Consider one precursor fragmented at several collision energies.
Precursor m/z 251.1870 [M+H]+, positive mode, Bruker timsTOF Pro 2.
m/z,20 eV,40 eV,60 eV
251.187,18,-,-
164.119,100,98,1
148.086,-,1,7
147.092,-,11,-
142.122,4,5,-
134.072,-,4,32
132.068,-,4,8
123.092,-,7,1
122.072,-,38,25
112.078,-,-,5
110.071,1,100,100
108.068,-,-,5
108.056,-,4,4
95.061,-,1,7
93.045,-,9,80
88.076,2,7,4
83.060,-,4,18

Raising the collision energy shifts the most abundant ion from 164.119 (C9H14N3+) to 110.071 (C5H8N3+).
Fragments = 164.119 C9H14N3+; 147.092 C9H11N2+; 122.072 C6H8N3+; 110.071 C5H8N3+; 93.045 C5H5N2+; 83.060 C4H7N2+
Formula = C13H22N4O
Smiles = CC(C)(CNc1ncc(C)cn1)N1CCOCC1
